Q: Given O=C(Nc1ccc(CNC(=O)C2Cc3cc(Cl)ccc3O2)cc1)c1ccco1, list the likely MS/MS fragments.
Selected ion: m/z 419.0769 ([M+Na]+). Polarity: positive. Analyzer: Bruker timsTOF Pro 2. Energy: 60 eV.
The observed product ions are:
pk 67.019 3
pk 93.055 7
pk 94.030 6
pk 95.013 100
pk 107.048 31
pk 120.041 6
pk 162.080 3
